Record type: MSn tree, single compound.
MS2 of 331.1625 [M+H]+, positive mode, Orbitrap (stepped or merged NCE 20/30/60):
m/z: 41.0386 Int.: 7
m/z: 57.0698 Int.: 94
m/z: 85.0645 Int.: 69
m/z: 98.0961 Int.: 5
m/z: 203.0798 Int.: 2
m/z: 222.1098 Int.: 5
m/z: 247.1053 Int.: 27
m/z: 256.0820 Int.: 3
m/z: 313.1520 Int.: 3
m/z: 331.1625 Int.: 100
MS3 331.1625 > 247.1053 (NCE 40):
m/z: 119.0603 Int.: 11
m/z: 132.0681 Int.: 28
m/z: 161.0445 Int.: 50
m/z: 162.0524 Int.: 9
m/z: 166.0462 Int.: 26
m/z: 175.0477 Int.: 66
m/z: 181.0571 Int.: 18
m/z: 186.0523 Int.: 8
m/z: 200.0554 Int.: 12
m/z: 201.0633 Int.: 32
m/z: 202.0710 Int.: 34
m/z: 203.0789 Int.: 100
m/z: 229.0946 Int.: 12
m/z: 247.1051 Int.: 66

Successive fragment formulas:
C16H22F3N2O2+ -(C5H8O)-> C11H14F3N2O+
Question: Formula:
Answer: C16H21F3N2O2
Question: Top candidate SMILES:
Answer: CC(C)CC(=O)Nc1cc(C(F)(F)F)ccc1N1CCOCC1
